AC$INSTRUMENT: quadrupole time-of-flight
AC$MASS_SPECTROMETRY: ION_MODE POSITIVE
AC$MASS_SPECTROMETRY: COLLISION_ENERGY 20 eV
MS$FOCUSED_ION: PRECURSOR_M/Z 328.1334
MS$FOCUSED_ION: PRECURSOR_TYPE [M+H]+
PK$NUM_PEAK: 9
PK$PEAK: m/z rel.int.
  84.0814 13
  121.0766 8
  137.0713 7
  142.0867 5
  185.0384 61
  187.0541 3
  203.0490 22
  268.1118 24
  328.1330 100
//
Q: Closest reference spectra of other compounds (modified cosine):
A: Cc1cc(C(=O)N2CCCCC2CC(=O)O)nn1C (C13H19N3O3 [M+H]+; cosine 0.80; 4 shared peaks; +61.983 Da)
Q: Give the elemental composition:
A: C14H21N3O4S
Q: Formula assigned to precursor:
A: C14H22N3O4S+
Q: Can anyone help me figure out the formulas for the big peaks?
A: 268.1118 C12H18N3O2S+, 185.0384 C7H9N2O2S+, 142.0867 C7H12NO2+, 121.0766 C7H9N2+, 84.0814 C5H10N+
Q: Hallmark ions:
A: 84.0814 = tetrahydropyridinium (piperidine type)
Q: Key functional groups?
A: carboxylic acid; sulfonamide; pyridine; piperidine
Q: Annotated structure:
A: CN(C)c1ccc(S(=O)(=O)N2CCCCC2CC(=O)O)cn1
Q: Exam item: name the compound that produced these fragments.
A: 2-(1-{[6-(dimethylamino)pyridin-3-yl]sulfonyl}piperidin-2-yl)acetic acid
